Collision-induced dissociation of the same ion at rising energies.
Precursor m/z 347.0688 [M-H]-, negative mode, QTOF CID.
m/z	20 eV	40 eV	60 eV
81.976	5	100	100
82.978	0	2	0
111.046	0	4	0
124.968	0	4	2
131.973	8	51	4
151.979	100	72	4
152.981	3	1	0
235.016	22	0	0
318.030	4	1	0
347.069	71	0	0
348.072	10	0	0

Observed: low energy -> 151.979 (C4HF3NS-) base peak; high energy -> 81.976 (C3NS-) base peak.
Give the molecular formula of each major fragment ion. 235.016 C8H6F3N2OS-; 151.979 C4HF3NS-; 131.973 C4F2NS-; 81.976 C3NS-. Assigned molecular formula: C14H15F3N2O3S. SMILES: CCC(NC(=O)c1ccc(COC)o1)c1nc(C(F)(F)F)cs1.
